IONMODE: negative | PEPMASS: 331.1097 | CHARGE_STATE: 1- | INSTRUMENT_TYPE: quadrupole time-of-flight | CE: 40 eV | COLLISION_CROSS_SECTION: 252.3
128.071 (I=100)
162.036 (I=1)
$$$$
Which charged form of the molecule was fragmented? [M-H]-. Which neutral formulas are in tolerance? C17H17FN2O4 (-0.8 ppm), C11H23Cl2FN4O2 (-3.7 ppm), C13H24F3O2PS (-5.1 ppm); 77 CHNOPSFCl formulas within 10 ppm. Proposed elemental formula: C17H17FN2O4. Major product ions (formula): 128.071 C6H10NO2-. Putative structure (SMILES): N1(C(=O)Cc2coc(-c3ccc(F)cc3)n2)CCCCC1C(=O)O.
